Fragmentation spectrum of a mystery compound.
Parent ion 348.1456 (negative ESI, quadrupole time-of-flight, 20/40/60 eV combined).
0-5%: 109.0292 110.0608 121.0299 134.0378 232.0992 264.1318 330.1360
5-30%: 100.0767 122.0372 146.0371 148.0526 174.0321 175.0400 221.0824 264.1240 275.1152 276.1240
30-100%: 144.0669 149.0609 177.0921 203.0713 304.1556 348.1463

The [M-H]- assignment implies a neutral mass of 348.1456 + 1.0073 = 349.1529 Da.
Note: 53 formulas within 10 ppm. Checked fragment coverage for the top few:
C18H23NO6 +1.0 ppm, 99%
C11H23N7O4S -1.0 ppm, 90%
C10H26F2N5O2PS +4.5 ppm, 87%
Record: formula C18H23NO6; mass accuracy +1.0 ppm; RDBE 8; chosen by fragment support.
Peak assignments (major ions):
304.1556 C17H22NO4-, loss of carbon dioxide (CO2)
203.0713 C12H11O3-, loss of C6H11NO3
177.0921 C11H13O2-, loss of C7H9NO4
149.0609 C9H9O2-, loss of C9H13NO4
144.0669 C6H10NO3-, loss of C12H12O3
Fragment-to-structure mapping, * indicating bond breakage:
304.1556 *CC1CN(C(=O)C2COc3c(cccc3OCC)C2)CCO1
203.0713 *C(=O)C1COc2c(cccc2OCC)C1
177.0921 *C1COc2c(cccc2OCC)C1
144.0669 *N1CCOC(CC(=O)O)C1
Result: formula C18H23NO6, SMILES CCOc1cccc2c1OCC(C(=O)N1CCOC(CC(=O)O)C1)C2
